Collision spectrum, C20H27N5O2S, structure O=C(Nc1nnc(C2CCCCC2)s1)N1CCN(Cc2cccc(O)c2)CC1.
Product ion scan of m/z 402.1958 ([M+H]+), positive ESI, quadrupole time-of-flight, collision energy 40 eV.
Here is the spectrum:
85.076   6
107.049   34
110.097   2
167.064   3
193.134   56
210.070   100
212.067   6
CCS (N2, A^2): 212.4
